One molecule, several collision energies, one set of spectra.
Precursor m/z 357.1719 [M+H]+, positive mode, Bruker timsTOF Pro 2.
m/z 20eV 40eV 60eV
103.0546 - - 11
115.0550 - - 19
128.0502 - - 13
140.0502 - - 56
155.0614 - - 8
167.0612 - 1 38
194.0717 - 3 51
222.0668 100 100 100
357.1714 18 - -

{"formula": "C22H20N4O", "smiles": "CN(CCc1ccccc1)C(=O)c1cnn2c(-c3ccccc3)ccnc12"}
